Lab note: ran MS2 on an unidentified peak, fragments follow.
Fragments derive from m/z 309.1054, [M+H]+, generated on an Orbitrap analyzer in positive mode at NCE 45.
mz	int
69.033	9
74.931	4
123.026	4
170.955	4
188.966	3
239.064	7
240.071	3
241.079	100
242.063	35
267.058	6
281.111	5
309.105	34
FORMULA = C18H16N2OS
SMILES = Cc1ccc2sc(-c3ccc(NC(=O)C4CC4)cc3)nc2c1
